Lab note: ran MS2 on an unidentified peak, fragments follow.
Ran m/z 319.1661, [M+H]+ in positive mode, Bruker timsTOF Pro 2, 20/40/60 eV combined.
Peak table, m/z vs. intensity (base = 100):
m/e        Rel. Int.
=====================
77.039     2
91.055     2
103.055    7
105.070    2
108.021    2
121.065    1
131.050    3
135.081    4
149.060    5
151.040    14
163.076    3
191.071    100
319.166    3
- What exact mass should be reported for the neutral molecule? 318.1580
- What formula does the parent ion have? C17H23N2O4+
- Main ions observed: 191.071 C11H11O3+, 151.040 C8H7O3+, 149.060 C9H9O2+, 135.081 C9H11O+, 103.055 C8H7+
- Interpret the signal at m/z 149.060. C9H9O2+
- Loss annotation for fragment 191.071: C6H12N2O
- Chemical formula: C17H22N2O4
- Total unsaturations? 8
- Which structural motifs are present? amide, lactam, methoxy, benzene ring
- SMILES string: COc1cc(OC2CC2)ccc1C(=O)NC1CCC(=O)NC1C
